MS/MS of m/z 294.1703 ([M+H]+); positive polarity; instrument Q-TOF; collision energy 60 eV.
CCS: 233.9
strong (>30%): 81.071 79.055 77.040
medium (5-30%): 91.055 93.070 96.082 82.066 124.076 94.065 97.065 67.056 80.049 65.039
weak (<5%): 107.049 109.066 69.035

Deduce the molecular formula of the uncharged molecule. C16H23NO4
Annotation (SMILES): C1OCCC1C1CN(C(=O)C2CCC3CC32)CC1C(=O)O
Can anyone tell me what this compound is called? (3RS,4RS)-1-[(1RS&,2SR&,5SR&)-bicyclo[3.1.0]hexane-2-carbonyl]-4-(oxolan-3-yl)pyrrolidine-3-carboxylic acid
